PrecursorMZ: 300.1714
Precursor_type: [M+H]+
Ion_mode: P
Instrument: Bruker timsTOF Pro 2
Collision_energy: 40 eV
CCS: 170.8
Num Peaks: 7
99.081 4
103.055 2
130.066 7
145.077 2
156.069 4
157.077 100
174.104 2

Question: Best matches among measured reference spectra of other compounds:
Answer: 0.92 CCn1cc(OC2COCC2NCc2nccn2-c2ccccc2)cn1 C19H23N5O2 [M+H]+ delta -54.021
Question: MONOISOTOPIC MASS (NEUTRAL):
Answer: 299.1634
Question: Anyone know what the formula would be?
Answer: C17H21N3O2
Question: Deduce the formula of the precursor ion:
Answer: C17H22N3O2+
Question: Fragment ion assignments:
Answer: 157.077 C10H9N2+, 156.069 C10H8N2+, 99.081 C6H11O+
Question: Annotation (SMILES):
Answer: CC1OCCCC1C(=O)NCc1nccn1-c1ccccc1
